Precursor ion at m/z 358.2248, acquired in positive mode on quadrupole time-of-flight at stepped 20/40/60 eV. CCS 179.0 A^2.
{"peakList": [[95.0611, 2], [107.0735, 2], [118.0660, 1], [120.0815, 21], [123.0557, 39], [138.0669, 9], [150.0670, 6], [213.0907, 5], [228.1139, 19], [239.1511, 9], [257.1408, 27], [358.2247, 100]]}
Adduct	[M+H]+
Neutral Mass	357.2165
Formula	C19H27N5O2
Rdbe	9
Smiles	COC1CCN(Cc2cn(C)nc2C(=O)NCCc2ccncc2C)C1
